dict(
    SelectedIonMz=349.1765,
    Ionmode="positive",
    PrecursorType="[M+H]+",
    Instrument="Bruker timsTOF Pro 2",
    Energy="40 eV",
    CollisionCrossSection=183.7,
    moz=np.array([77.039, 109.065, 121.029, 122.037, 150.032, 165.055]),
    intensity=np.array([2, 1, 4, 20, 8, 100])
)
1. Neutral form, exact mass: 348.1685
2. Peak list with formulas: 165.055 C9H9O3+, 122.037 C7H6O2+, 121.029 C7H5O2+
3. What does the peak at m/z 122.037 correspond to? C7H6O2+
4. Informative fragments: 77.039 = phenyl
5. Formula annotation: C18H24N2O5
6. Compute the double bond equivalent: 8
7. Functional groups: amide, methoxy, benzene ring, piperazine
8. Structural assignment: N1(C(=O)c2cccc(OC)c2OC)CCN(C(=O)C2CCOC2)CC1
